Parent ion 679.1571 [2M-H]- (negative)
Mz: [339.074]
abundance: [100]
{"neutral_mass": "340.0817", "formula": "C11H15F3N4O3S", "rdbe": "5", "instrument": "Bruker timsTOF Pro 2", "collision_energy": "20 eV", "ccs": "235.6"}
